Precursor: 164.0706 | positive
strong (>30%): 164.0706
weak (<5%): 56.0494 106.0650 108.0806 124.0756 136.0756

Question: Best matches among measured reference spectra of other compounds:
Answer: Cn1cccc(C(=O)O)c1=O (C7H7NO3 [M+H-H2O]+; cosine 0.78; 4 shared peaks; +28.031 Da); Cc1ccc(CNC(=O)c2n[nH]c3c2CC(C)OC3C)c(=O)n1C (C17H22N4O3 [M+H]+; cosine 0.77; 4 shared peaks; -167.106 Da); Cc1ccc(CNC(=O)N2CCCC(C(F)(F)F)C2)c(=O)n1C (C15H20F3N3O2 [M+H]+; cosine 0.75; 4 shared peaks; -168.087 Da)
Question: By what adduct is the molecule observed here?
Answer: [M+H-H2O]+
Question: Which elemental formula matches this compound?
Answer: C9H11NO3
Question: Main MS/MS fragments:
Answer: 136.0756 C8H10NO+; 108.0806 C7H10N+
Question: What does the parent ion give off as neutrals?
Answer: CO (carbon monoxide) to 136.0756
Question: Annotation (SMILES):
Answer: Cc1cc(C)n(C)c(=O)c1C(=O)O
Question: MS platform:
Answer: Orbitrap ID-X
Question: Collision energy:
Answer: NCE 20%
